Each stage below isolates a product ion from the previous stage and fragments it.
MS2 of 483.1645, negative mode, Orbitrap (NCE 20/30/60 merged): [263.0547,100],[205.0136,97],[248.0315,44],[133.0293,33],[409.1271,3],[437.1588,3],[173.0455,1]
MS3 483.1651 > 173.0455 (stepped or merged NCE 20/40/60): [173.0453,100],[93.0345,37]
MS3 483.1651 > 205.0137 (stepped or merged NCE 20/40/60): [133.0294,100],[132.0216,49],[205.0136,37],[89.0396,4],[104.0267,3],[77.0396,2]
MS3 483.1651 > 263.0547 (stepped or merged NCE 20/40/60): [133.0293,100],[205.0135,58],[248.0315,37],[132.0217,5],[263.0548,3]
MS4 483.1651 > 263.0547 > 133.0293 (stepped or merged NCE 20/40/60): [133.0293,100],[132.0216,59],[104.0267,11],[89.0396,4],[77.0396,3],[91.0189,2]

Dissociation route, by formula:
C26H27O9- -(C19H18O4)-> C7H9O5-
C26H27O9- -(C13H16O3)-> C13H11O6- -(C5H6O4)-> C8H5O2-
Adduct: [M+HCOO]-
Formula: C25H26O7
Name: 2-O-methylbutyrolactone I
Smiles: COC(=O)C1(Cc2ccc(O)c(CC=C(C)C)c2)OC(=O)C(OC)=C1c1ccc(O)cc1
Reported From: Aspergillus flavipes
